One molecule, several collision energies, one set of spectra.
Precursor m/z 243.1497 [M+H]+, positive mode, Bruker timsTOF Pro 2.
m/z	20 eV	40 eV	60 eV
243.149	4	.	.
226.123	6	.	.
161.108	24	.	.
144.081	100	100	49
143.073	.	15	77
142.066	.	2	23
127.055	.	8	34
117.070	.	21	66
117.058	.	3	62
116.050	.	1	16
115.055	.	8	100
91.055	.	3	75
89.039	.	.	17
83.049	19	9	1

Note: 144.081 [C10H10N+] is the top peak at low CE, replaced by 115.055 [C9H7+] once the energy is high.
1. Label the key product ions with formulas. 161.108 C10H13N2+; 144.081 C10H10N+; 143.073 C10H9N+; 142.066 C10H8N+; 127.055 C10H7+; 117.058 C8H7N+; 116.050 C8H6N+; 115.055 C9H7+
2. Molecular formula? C15H18N2O
3. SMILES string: CC1CC1C(=O)NCCc1ccc2[nH]ccc2c1
4. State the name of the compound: N-[2-(1H-indol-5-yl)ethyl]-2-methylcyclopropane-1-carboxamide
